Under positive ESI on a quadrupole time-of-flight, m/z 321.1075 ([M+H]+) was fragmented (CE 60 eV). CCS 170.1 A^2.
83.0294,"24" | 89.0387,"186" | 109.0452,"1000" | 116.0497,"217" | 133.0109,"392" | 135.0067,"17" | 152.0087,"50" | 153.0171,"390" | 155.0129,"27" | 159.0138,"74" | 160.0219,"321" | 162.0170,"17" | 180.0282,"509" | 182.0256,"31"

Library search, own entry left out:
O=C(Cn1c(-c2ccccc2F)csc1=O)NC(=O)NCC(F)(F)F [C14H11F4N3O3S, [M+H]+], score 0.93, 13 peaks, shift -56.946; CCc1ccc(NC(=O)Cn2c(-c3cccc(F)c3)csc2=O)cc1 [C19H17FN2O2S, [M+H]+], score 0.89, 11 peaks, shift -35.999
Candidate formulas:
C16H17FN2O2S (+2.3 ppm), C18H18ClFO2 (+7.1 ppm), C9H22FN2O5PS (+9.7 ppm), C13H18F6S (-9.7 ppm); 71 CHNOPSFCl formulas within 10 ppm
Anyone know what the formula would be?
C16H17FN2O2S
Which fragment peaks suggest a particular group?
109.0452 = fluorobenzyl
Please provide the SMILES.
O=C(Cn1c(-c2ccccc2F)csc1=O)NCC1CCC1
Proper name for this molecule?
N-(cyclobutylmethyl)-2-[4-(2-fluorophenyl)-2-oxo-2,3-dihydro-1,3-thiazol-3-yl]acetamide
